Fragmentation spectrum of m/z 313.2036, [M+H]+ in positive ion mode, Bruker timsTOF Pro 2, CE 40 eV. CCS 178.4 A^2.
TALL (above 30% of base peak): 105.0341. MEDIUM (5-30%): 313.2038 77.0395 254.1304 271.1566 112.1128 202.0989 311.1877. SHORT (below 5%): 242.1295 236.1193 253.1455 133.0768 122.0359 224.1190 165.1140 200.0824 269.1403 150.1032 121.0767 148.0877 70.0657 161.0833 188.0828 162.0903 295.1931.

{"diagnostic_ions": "105.0341 = benzoyl; 77.0395 = phenyl", "formula": "C18H24N4O", "groups": "amide; tertiary amine; benzene ring; piperidine; pyrazole", "smiles": "CC(C)N1CCCC(c2n[nH]cc2NC(=O)c2ccccc2)C1"}
